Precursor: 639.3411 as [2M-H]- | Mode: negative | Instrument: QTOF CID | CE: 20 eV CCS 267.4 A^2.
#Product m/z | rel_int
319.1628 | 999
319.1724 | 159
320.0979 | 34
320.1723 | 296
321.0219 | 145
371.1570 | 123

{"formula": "C17H24N2O4", "precursor_ion": "C34H47N4O8-"}
